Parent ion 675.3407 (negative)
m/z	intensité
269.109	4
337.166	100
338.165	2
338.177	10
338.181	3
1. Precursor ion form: [2M-H]-
2. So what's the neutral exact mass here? 338.1743
3. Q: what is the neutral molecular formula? C19H22N4O2
4. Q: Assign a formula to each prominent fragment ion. 337.166 C19H21N4O2-
5. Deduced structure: Cn1cccc1CNC(=O)c1ccc2c(c1)[nH]c(=O)n2C1CCCC1
6. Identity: 1-cyclopentyl-N-[(1-methyl-1H-pyrrol-2-yl)methyl]-2-oxo-2,3-dihydro-1H-1,3-benzodiazole-5-carboxamide
7. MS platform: Bruker timsTOF Pro 2
8. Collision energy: 40 eV
9. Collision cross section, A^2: 260.9
